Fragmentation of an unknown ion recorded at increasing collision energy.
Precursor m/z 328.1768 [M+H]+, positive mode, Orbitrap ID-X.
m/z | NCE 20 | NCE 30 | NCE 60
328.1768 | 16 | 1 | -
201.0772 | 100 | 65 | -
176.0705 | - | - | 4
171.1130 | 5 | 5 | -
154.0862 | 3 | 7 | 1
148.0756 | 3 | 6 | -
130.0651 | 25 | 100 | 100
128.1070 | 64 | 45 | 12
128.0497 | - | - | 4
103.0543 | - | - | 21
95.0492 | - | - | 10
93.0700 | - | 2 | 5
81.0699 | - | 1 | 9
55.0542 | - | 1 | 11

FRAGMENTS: 201.0772 C10H9N4O+, 128.1070 C7H14NO+, 95.0492 C6H7O+, 55.0542 C4H7+
FORMULA: C17H21N5O2
SMILES: O=C(NCc1cn(-c2ccccc2)nn1)N1CCC2(CCOC2)C1
